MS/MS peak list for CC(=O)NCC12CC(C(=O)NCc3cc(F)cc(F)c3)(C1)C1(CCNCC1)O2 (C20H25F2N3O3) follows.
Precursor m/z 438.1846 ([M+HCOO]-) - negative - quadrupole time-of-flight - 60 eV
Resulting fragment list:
mz,intensity,formula
72.0452,8,C3H6NO-
98.0243,12,C4H4NO2-
113.0214,14,C6H3F2-
121.0663,15,
148.0400,13,C8H6NO2-
150.0921,18,C9H12NO-
177.0664,33,C9H9N2O2-
179.1179,9,C10H15N2O-
181.1346,100,C10H17N2O-
234.0741,14,C13H10F2NO-
275.0755,15,
304.1043,11,
